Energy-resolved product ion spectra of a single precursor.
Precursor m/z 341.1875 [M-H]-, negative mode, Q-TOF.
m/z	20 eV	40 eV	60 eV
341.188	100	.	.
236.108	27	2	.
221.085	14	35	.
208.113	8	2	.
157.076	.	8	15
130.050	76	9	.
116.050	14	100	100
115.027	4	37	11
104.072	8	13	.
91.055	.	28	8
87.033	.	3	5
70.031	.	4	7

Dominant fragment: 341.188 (C20H25N2O3-) at low energy, 116.050 (C8H6N-) at high energy.
Fragments: 236.108 C16H14NO-, 221.085 C15H11NO-, 157.076 C10H9N2-, 130.050 C5H8NO3-, 116.050 C8H6N-, 115.027 C4H5NO3-, 104.072 C4H10NO2-, 91.055 C7H7-
Formula: C20H26N2O3
Smiles: COCC(O)CNC(=O)NC(c1ccccc1C)c1ccccc1C
Name: 1-[bis(2-methylphenyl)methyl]-3-[(2R)-2-hydroxy-3-methoxypropyl]urea
